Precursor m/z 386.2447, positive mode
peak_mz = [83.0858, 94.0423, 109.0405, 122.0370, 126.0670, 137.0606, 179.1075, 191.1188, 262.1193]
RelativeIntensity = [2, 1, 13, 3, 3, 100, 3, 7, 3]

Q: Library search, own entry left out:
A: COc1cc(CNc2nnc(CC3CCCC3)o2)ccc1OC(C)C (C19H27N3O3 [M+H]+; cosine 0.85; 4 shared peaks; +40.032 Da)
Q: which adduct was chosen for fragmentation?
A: [M+H]+
Q: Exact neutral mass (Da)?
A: 385.2365
Q: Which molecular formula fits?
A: C22H31N3O3
Q: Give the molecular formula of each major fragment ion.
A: 262.1193 C13H16N3O3+, 191.1188 C11H15N2O+, 179.1075 C11H15O2+, 137.0606 C8H9O2+, 126.0670 C5H8N3O+, 109.0405 C5H5N2O+
Q: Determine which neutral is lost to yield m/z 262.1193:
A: C9H16
Q: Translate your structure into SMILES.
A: n1(C2CCCCC2)ncc(C(=O)NCc2ccc(OC(C)C)c(OC)c2)c1C
Q: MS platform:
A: Bruker timsTOF Pro 2
Q: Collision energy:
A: 40 eV
Q: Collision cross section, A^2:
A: 210.4
